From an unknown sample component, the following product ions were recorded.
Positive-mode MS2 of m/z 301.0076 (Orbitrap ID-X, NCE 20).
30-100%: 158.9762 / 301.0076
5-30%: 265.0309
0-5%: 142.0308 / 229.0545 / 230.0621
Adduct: [M+H]+
Formula: C11H10Cl2N4S
Smiles: Nc1cc(N)nc(SCc2ccc(Cl)c(Cl)c2)n1
